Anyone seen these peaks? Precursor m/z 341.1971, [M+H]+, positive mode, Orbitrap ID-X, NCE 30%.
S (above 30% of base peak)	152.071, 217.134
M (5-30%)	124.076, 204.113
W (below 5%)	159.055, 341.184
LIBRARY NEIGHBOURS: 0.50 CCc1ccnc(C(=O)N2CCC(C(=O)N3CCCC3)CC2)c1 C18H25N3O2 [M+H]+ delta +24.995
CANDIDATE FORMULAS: C19H24N4O2 (-0.3 ppm), C11H26ClFN8O (-1.1 ppm), C16H33FO2S2 (-2.3 ppm); 18 CHNOPSFCl formulas within 5 ppm
FORMULA: C19H24N4O2
FRAGMENTS: 217.134 C13H17N2O+; 204.113 C11H14N3O+
GROUPS: amide; pyridine; piperidine
SMILES: Cc1cnc(C(=O)N2CCCCC2c2nnc(C3CCC3)o2)c(C)c1
